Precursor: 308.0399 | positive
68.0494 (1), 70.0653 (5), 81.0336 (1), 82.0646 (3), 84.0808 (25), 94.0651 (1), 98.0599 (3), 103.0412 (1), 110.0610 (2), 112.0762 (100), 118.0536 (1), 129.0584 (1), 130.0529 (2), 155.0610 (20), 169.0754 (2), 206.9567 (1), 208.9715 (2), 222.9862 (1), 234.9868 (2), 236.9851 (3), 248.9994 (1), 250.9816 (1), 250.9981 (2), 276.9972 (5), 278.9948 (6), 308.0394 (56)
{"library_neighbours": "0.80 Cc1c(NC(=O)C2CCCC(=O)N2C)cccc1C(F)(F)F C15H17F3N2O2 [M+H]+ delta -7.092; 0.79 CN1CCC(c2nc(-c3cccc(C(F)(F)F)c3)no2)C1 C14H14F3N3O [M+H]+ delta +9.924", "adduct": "[M+H]+", "formula": "C13H14BrN3O", "smiles": "c1cc(Br)cc(C#N)c1NC1CCC(=O)N(C)C1", "instrument": "Bruker timsTOF Pro 2", "collision_energy": "20/40/60 eV combined", "ccs": "161.2"}
